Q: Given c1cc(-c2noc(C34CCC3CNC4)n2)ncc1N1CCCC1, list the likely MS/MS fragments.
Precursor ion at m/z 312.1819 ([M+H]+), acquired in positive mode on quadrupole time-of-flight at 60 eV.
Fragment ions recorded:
147.092	100
94.065	50
189.114	48
96.081	39
80.049	33
81.057	27
120.081	24
130.065	23
